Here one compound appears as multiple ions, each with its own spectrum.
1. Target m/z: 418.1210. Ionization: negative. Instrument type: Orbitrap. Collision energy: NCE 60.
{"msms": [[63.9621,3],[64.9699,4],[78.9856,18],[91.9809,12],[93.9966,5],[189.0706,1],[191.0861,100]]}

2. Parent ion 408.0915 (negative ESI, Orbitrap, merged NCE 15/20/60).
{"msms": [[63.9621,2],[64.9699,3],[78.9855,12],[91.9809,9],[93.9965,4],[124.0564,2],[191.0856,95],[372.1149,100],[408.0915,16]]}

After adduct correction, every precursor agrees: 373.1228 from 418.1210 as [M+HCOO]-; 373.1221 from 408.0915 as [M+Cl]-.
Q: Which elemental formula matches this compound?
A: C16H24ClN3O3S
Q: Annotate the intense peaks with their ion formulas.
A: from the [M+HCOO]- precursor, 191.0861 C7H15N2O2S-, 93.9966 CH4NO2S-, 91.9809 CH2NO2S-, 78.9856 CH3O2S-, 64.9699 HO2S-
Q: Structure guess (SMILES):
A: N(CC1CCCCN1C(=O)NCCc1ccc(Cl)cc1)S(C)(=O)=O
